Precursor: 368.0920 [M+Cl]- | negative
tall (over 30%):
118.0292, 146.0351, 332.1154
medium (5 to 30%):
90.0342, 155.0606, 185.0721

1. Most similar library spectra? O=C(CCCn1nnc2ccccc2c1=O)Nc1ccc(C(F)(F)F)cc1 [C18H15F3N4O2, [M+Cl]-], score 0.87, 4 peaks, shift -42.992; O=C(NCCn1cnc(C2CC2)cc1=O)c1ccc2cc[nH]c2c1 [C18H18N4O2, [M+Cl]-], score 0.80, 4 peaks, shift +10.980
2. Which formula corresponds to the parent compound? C18H15N5O2
3. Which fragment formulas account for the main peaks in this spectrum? 332.1154 C18H14N5O2-, 185.0721 C11H9N2O-
4. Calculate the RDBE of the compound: 14
5. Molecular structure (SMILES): O=C(NCCn1nnc2ccccc2c1=O)c1c[nH]c2ccccc12
6. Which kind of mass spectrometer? Orbitrap ID-X
7. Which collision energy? merged NCE 15/20/60
